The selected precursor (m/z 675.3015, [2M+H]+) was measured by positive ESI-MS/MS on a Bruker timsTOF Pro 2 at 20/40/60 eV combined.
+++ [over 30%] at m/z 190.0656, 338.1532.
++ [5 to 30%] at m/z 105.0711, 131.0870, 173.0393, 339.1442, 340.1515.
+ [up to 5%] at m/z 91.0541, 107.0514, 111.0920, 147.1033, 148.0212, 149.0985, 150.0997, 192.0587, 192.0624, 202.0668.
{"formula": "C16H23N3O3S", "diagnostic_ions": "91.0541 = benzyl/tropylium", "smiles": "C(CO)(NS(=O)(=O)c1cn(C(C)C)cn1)C(C)c1ccccc1", "name": "N-(1-hydroxy-3-phenylbutan-2-yl)-1-(propan-2-yl)-1H-imidazole-4-sulfonamide"}
